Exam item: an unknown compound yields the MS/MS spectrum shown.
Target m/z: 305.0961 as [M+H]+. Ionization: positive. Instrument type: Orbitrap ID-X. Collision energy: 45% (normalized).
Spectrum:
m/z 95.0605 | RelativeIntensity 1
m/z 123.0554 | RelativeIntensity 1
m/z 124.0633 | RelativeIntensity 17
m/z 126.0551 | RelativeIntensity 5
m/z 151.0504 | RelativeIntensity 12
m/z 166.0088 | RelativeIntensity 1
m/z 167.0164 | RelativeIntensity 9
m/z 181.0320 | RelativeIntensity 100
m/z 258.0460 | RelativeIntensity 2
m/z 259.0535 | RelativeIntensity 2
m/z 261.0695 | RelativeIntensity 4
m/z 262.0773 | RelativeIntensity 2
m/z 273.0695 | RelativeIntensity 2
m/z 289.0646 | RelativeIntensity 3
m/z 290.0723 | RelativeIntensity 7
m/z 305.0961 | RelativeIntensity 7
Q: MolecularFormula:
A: C15H16N2O3S
Q: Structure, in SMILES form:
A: COc1ccc(NC(=O)c2ccc(SC)cc2OC)cn1
